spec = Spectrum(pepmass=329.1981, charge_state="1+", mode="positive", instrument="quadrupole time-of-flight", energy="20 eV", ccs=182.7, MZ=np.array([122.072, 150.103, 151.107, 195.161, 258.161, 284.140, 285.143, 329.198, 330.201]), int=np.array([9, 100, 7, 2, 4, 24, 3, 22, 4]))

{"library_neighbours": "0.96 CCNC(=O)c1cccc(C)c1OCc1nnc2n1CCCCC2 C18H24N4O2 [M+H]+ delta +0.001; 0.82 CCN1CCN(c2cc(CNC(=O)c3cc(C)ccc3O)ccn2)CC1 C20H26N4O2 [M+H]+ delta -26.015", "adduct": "[M+H]+", "formula": "C18H24N4O2", "fragments": "284.140 C16H18N3O2+, 150.103 C8H12N3+, 122.072 C6H8N3+", "smiles": "C(=O)(NCC)c1cccc(C)c1OCc1nnc(C2CCC2)n1C", "name": "2-[(5-cyclobutyl-4-methyl-4H-1,2,4-triazol-3-yl)methoxy]-N-ethyl-3-methylbenzamide"}
